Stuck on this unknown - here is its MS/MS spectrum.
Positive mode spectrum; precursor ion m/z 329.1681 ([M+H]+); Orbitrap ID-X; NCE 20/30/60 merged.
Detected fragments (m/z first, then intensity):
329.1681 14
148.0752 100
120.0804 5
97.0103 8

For [M+H]+ the neutral molecule weighs 329.1681 - 1.0073 = 328.1608.
Within 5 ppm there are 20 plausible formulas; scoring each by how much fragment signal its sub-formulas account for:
C11H20N8O4 +0.2 ppm, 93%
C19H24N2OS -0.3 ppm, 100%
C16H22F2N2O3 +3.0 ppm, 93%
C16H25FN2O2S -3.8 ppm, 100%
Parsimony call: C19H24N2OS (-0.3 ppm, RDBE 9) beats C16H25FN2O2S, which covers the fragments equally but needs more heteroatom kinds.
Fragment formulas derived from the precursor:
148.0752 C9H10NO+, loss of C10H15NS
120.0804 C8H10N+, loss of C11H15NOS
97.0103 C5H5S+, loss of C14H20N2O
Identified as N(C)(C)c1ccc(C(=O)NCC2(c3cccs3)CCCC2)cc1 (molecular formula C19H24N2OS).
